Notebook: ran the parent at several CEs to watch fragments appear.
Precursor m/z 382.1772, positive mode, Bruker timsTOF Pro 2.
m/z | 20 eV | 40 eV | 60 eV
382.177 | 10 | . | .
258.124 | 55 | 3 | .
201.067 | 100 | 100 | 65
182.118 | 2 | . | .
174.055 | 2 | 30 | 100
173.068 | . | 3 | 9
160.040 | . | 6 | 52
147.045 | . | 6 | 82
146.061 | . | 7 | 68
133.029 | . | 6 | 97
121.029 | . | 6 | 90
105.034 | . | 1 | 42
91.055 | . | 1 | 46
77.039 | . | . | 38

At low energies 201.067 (C11H9N2O2+) dominates the spectrum; 174.055 (C10H8NO2+) does so at high energies.
Precursor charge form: [M+H]+. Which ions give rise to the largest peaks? 258.124 C14H16N3O2+; 201.067 C11H9N2O2+; 174.055 C10H8NO2+; 147.045 C9H7O2+; 146.061 C9H8NO+; 133.029 C8H5O2+; 121.029 C7H5O2+; 105.034 C7H5O+. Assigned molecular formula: C21H23N3O4. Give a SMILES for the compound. COc1ccc(OC(C)CNC(=O)c2ccccc2Oc2cnn(C)c2)cc1.
